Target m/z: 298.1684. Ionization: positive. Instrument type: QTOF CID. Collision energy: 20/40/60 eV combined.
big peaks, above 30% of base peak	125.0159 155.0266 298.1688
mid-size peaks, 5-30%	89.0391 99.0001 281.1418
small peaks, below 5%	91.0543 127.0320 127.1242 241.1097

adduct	[M+H]+
formula	C15H24ClN3O
smiles	COc1ccc(Cl)cc1CN1CCN(CCCN)CC1
